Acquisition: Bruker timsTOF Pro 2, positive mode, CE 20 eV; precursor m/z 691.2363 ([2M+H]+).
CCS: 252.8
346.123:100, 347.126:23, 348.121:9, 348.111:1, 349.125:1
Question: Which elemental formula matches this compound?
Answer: C17H19N3O3S
Question: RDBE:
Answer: 10
